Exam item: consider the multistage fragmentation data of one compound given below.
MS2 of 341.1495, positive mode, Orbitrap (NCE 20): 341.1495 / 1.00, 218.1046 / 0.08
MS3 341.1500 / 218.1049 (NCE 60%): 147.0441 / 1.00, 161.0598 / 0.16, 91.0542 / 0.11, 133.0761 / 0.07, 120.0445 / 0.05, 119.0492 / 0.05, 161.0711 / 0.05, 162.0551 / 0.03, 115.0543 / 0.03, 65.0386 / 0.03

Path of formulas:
C19H21N2O4+, minus C7H7O2 gives C12H14N2O2+
ADDUCT	[M+H]+
FORMULA	C19H20N2O4
SMILES	CCOc1ccc(-c2n[nH]c(C)c2Oc2cccc(OC)c2)c(O)c1
